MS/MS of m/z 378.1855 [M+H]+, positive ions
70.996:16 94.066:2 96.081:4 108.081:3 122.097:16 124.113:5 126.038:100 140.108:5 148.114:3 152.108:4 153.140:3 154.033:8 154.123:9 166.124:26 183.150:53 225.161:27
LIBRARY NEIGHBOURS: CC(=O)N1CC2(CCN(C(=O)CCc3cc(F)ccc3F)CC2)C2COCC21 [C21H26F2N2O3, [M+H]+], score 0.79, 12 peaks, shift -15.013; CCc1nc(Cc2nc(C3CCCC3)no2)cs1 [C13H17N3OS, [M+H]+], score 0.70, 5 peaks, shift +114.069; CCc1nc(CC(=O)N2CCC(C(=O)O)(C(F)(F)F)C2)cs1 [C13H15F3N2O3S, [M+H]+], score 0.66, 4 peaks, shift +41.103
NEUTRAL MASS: 377.1773
FORMULA: C19H27N3O3S
FRAGMENTS: 225.161 C12H21N2O2+, 183.150 C10H19N2O+, 166.124 C10H16NO+, 154.123 C9H16NO+, 154.033 C7H8NOS+, 140.108 C8H14NO+, 126.038 C6H8NS+, 122.097 C8H12N+
GROUPS: amide; piperidine; pyrrolidine; thiazole
SMILES: CCc1nc(CC(=O)N2CCC3(CC2)CN(C(C)=O)C2COCC23)cs1
INSTRUMENT: Bruker timsTOF Pro 2
COLLISION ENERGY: 60 eV
CCS: 182.7
